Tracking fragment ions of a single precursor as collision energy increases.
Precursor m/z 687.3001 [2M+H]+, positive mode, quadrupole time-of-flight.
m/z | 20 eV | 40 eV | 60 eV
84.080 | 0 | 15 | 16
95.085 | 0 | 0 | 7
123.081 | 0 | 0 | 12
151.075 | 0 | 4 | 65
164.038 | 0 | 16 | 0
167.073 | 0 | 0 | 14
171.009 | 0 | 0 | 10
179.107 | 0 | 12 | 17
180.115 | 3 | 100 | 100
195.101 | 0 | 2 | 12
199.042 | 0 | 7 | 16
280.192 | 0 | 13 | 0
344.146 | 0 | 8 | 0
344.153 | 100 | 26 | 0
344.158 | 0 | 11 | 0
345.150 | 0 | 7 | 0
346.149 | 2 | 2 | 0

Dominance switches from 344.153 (C16H26NO5S+) to 180.115 (C11H16O2+) across the collision energy range.
Q: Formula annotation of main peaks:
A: 344.153 C16H26NO5S+; 199.042 C9H11O3S+; 180.115 C11H16O2+; 179.107 C11H15O2+; 164.038 C5H10NO3S+; 151.075 C9H11O2+; 123.081 C8H11O+; 84.080 C5H10N+
Q: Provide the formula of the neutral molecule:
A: C16H25NO5S
Q: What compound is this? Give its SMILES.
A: CCOc1cc(S(=O)(=O)NCC2CCCO2)c(OCC)cc1C
Q: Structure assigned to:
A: 2,5-diethoxy-4-methyl-N-[(oxolan-2-yl)methyl]benzene-1-sulfonamide
